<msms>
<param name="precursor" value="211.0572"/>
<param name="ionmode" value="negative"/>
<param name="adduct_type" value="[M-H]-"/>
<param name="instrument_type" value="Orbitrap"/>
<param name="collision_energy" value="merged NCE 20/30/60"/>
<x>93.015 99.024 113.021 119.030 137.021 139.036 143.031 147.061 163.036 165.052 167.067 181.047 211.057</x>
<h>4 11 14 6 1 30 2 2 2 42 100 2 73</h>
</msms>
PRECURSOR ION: C11H9F2O2-
FRAGMENTS: 167.067 C10H9F2-; 165.052 C10H7F2-; 139.036 C8H5F2-
NEUTRAL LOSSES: CO2 (carbon dioxide) to 167.067, CH2O2 (formic acid (or H2O + CO)) to 165.052
FORMULA: C11H10F2O2
SMILES: CC1(c2ccc(F)c(F)c2)CC1C(=O)O
NAME: 2-(3,4-difluorophenyl)-2-methylcyclopropane-1-carboxylic acid
